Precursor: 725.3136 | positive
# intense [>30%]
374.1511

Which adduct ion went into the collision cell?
[2M+Na]+
Empirical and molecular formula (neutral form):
C17H25N3O3S
Can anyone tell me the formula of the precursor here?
C34H50N6NaO6S2+
What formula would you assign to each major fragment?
374.1511 C17H25N3NaO3S+
RDB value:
7
Which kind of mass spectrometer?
Bruker timsTOF Pro 2
Which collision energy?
stepped 20/40/60 eV
CCS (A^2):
259.9
